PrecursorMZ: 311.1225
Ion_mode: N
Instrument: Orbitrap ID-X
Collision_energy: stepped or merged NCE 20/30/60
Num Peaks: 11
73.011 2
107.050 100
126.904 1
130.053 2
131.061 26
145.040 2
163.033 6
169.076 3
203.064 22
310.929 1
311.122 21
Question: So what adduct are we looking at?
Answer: [M-H]-
Question: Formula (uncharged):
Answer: C18H20N2OS
Question: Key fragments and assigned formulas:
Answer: 203.064 C11H11N2S-, 163.033 C8H7N2S-, 131.061 C8H7N2-, 107.050 C7H7O-
Question: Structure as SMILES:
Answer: Cc1cccc(OCCCSCc2nc3ccccc3[nH]2)c1
